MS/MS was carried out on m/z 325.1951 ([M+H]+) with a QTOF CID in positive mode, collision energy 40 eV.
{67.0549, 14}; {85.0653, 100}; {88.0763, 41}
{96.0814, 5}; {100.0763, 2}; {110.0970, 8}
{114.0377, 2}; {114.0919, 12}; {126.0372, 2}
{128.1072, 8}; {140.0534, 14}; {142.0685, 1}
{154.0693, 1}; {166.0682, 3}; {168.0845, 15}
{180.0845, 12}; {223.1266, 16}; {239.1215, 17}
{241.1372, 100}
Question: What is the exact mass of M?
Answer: 324.1871
Question: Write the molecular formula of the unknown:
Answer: C17H28N2O2S
Question: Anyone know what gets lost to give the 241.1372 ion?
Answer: C5H8O
Question: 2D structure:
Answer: CCc1csc(C2CCCN(CCOC3CCCCO3)C2)n1
